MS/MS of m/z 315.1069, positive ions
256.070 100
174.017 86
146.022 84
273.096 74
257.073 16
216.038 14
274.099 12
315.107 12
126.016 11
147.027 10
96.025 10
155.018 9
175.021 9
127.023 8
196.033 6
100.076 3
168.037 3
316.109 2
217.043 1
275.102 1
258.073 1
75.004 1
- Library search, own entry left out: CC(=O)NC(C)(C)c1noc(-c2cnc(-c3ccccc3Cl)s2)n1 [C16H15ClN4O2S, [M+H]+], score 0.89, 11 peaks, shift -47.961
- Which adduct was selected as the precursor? [M+H]+
- Possible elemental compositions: C13H13F3N4O2 (+1.8 ppm), C15H22O3S2 (-4.5 ppm), C8H14ClF3N8 (+4.5 ppm); 54 CHNOPSFCl formulas within 10 ppm
- MolecularFormula: C13H13F3N4O2
- Suggested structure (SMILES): CC(=O)NC(C)(C)c1noc(-c2ccc(C(F)(F)F)nc2)n1
- So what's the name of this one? N-(2-{5-[6-(trifluoromethyl)pyridin-3-yl]-1,2,4-oxadiazol-3-yl}propan-2-yl)acetamide
- MS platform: Bruker timsTOF Pro 2
- Energy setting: 20/40/60 eV combined
- CCS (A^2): 170.1
